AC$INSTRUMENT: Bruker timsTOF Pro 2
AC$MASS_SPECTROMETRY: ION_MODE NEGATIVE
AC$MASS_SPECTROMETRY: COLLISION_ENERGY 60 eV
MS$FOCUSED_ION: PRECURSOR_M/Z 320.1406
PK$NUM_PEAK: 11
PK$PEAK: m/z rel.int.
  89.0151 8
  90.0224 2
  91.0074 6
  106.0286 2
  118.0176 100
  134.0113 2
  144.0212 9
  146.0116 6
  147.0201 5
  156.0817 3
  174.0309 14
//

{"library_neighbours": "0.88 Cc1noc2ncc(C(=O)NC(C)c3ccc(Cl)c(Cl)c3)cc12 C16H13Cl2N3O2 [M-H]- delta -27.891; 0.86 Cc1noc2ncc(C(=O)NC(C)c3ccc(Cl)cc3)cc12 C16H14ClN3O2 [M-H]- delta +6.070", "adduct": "[M-H]-", "formula": "C19H19N3O2", "fragments": "174.0309 C8H4N3O2-, 146.0116 C7H2N2O2-, 144.0212 C7H2N3O-, 118.0176 C6H2N2O-, 89.0151 C5HN2-", "smiles": "Cc1noc2ncc(C(=O)NCC3(c4ccccc4)CCC3)cc12"}
